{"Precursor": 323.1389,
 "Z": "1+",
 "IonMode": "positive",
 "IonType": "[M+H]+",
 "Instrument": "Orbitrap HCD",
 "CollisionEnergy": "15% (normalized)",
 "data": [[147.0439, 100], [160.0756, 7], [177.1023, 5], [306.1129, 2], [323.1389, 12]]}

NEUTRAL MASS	322.1317
FORMULA	C19H18N2O3
DIAGNOSTIC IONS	147.0439 = coumaroyl acylium
SMILES	O=C(C=Cc1ccc(O)cc1)NCCc1c[nH]c2ccc(O)cc12
NAME	N-(p-Coumaroyl) Serotonin
